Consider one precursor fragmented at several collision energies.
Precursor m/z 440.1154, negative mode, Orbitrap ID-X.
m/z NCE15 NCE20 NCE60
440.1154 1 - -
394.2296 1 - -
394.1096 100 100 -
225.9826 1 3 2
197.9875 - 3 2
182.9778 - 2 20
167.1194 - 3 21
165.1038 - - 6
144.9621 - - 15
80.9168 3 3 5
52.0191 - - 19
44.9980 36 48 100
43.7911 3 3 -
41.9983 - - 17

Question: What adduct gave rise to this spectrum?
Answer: [M+HCOO]-
Question: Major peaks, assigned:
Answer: 394.1096 C19H22Cl2N3O2-, 182.9778 C9H5Cl2-, 167.1194 C9H15N2O-, 144.9621 C6H3Cl2-, 52.0191 C3H2N-, 41.9983 CNO-
Question: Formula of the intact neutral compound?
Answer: C19H23Cl2N3O2
Question: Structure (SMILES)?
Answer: O=C1CC(C2CCCCN2C(=O)NC2CCc3c2ccc(Cl)c3Cl)CN1
